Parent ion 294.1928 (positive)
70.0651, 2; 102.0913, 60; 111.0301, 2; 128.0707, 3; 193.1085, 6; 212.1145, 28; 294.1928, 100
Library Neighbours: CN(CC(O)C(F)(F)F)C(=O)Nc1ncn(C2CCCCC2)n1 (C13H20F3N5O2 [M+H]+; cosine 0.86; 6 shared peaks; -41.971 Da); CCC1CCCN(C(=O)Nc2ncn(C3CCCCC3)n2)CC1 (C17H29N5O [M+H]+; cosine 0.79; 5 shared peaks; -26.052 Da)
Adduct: [M+H]+
Neutral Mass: 293.1852
Formula: C14H23N5O2
Diagnostic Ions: 70.0651 = pyrrolinium (proline/pyrrolidine immonium)
Rdbe: 6
Smiles: COC1CCN(C(=O)Nc2ncn(C3CCCCC3)n2)C1
Instrument: Orbitrap ID-X
Collision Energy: NCE 20%
